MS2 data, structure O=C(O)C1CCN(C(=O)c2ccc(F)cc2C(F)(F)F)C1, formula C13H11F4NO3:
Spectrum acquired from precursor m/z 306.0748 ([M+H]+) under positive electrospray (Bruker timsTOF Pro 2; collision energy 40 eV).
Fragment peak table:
  191.0119 ... 100%
  163.0170 ... 20%
  148.0197 ... 6%
  200.0320 ... 5%
  286.0692 ... 4%
  173.0210 ... 2%
  200.0500 ... 2%
CCS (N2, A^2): 156.1
